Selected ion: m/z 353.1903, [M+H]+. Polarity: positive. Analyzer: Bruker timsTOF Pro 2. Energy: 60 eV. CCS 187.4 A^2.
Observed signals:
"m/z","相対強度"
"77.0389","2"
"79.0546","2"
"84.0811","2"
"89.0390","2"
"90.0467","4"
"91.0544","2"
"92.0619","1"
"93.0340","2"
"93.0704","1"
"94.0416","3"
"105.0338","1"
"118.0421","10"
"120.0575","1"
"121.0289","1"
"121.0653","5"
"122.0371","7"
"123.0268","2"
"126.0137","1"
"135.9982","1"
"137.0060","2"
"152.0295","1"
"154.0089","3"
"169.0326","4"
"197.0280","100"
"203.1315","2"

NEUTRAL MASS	352.1821
PRECURSOR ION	C18H29N2O3S+
FRAGMENTS	197.0280 C9H9O3S+, 121.0653 C8H9O+, 118.0421 C8H6O+
DIAGNOSTIC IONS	77.0389 = phenyl
FORMULA	C18H28N2O3S
RDBE	6
GROUPS	amide, tertiary amine, benzene ring, pyrrolidine
SMILES	CCN(CCCN1CCCC1)C(=O)c1ccc(C)c(S(C)(=O)=O)c1
